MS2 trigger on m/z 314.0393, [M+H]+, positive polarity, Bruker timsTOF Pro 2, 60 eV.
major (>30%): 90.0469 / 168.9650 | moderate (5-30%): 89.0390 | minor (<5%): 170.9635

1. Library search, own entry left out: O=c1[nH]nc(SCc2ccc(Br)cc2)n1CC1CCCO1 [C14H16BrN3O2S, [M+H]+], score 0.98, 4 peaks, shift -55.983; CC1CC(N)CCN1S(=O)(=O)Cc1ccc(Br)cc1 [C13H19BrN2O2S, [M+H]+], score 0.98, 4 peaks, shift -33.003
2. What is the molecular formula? C13H16BrNO3
3. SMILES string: COC(=O)CCN(Cc1cccc(Br)c1)C(C)=O
